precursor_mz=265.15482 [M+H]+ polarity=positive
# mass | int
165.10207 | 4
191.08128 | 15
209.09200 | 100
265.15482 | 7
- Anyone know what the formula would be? C14H20N2O3
- What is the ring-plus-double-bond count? 6
- Output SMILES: CC(C)(C)OC(=O)N1CCc2nc(CO)ccc2C1
- MS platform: Orbitrap ID-X
- Which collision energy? NCE 20
